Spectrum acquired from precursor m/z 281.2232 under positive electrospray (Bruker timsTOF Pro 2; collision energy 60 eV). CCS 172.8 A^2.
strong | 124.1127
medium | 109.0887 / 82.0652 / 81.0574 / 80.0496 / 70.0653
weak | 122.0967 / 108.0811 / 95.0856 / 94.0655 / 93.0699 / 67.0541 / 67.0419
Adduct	[M+H]+
Formula	C16H28N2O2
Smiles	O=C(NC1CCCC(CO)C1)C(C1CC1)N1CCCC1
Name	2-cyclopropyl-N-[3-(hydroxymethyl)cyclohexyl]-2-(pyrrolidin-1-yl)acetamide
